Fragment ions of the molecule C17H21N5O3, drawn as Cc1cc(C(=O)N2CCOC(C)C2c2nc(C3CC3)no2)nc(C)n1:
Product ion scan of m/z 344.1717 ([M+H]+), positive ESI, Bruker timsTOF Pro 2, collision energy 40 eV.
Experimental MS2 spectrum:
[99.068, 8]
[107.061, 100]
[109.077, 50]
[123.093, 20]
[135.056, 6]
[150.068, 13]
[174.104, 12]
[189.115, 7]
[206.130, 16]
[216.113, 9]
[234.124, 29]
